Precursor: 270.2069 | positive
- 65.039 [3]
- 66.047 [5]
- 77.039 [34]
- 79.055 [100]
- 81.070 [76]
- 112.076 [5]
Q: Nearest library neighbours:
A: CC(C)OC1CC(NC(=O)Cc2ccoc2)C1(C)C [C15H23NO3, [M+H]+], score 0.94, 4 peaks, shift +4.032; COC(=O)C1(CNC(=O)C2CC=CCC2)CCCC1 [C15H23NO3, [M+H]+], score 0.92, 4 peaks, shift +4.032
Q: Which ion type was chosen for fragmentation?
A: [M+H]+
Q: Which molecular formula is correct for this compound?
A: C15H27NO3
Q: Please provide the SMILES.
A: COCCC1(C(=O)N(C)CC2CCCCO2)CCC1
Q: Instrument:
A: Bruker timsTOF Pro 2
Q: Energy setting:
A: 60 eV
Q: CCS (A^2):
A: 160.2
